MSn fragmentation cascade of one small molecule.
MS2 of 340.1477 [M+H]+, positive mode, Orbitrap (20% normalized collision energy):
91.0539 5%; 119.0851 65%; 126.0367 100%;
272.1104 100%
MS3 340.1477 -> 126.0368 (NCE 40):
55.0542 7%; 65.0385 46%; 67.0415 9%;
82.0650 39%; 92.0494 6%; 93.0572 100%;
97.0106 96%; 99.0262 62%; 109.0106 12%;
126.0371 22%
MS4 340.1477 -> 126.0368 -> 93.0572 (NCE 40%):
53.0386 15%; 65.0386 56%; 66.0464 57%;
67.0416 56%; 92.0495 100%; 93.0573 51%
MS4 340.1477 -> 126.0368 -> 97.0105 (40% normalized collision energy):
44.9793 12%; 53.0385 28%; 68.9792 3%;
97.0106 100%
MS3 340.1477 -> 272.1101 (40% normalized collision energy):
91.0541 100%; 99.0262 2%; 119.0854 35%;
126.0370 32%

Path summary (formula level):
C19H22N3OS+ -(C13H14N2O)-> C6H8NS+ -(HS)-> C6H7N+
C19H22N3OS+ -(C13H14N2O)-> C6H8NS+ -(CH3N)-> C5H5S+
C19H22N3OS+ -(C3H4N2)-> C16H18NOS+
Empirical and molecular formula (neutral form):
C19H21N3OS
Translate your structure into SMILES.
CCC(C(=O)NCC(c1ccsc1)n1cccn1)c1ccccc1
